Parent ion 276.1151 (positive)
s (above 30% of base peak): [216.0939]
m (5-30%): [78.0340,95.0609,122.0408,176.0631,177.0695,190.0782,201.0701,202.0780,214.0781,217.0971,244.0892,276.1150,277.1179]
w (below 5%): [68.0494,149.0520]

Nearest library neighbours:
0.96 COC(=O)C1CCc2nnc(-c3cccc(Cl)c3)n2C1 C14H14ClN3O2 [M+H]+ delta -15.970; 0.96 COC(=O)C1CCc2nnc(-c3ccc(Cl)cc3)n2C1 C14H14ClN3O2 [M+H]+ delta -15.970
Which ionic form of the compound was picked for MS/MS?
[M+H]+
What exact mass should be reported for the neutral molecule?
275.1070
Elemental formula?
C14H14FN3O2
Fragmentation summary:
244.0892 C13H11FN3O+; 216.0939 C12H11FN3+; 214.0781 C12H9FN3+; 202.0780 C11H9FN3+; 190.0782 C10H9FN3+; 176.0631 C9H7FN3+
Proposed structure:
COC(=O)C1CCc2nnc(-c3ccccc3F)n2C1
Compound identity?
methyl 3-(2-fluorophenyl)-5H,6H,7H,8H-[1,2,4]triazolo[4,3-a]pyridine-6-carboxylate
Instrument:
Bruker timsTOF Pro 2
CE:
40 eV
Collision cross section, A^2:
157.5
